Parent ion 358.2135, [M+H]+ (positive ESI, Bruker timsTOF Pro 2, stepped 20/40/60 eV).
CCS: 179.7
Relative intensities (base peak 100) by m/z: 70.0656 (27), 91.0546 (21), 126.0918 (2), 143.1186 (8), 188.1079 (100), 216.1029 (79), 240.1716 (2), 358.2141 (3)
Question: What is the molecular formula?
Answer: C20H27N3O3
Question: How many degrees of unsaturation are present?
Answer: 9
Question: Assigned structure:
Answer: C(N)(=O)CC1CCN(C(=O)C2CCCN2C(=O)Cc2ccccc2)CC1
Question: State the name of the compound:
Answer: 2-{1-[1-(2-phenylacetyl)pyrrolidine-2-carbonyl]piperidin-4-yl}acetamide
